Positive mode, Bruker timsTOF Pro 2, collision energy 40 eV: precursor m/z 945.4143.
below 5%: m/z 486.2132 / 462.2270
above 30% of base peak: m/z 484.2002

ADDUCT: [2M+Na]+
FORMULA: C27H28FN3O3
PRECURSOR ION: C54H56F2N6NaO6+
